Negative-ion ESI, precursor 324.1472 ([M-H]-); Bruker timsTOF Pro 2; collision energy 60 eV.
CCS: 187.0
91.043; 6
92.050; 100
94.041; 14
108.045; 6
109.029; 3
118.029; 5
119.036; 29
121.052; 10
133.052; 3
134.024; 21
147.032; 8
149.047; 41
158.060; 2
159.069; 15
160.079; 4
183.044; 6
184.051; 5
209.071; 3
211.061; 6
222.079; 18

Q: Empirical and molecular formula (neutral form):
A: C17H19N5O2
Q: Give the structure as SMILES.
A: CN(C)c1ncncc1NC(=O)c1ccc(NC(=O)C2CC2)cc1
